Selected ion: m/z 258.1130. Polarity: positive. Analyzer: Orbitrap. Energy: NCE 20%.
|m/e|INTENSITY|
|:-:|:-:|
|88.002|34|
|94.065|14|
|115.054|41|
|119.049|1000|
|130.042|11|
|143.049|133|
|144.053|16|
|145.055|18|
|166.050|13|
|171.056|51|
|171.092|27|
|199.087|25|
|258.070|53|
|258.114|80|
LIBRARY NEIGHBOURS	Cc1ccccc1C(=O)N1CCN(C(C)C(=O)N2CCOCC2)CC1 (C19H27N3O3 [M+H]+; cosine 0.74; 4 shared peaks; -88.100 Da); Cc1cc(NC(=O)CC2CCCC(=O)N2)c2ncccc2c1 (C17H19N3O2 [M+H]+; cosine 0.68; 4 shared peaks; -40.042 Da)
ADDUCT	[M+H]+
FORMULA	C15H15NO3
FRAGMENTS	119.049 C8H7O+
